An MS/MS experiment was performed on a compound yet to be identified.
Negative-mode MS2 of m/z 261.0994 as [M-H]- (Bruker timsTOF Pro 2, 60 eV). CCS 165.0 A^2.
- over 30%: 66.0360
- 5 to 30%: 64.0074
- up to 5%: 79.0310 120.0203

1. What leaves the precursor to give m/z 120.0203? C7H11NO2
2. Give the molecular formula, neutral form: C12H14N4O3
3. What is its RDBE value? 8
4. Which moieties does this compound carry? carboxylic acid, amide, pyrazole
5. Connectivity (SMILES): CC(NC(=O)c1cnn(C)c1-n1cccc1)C(=O)O
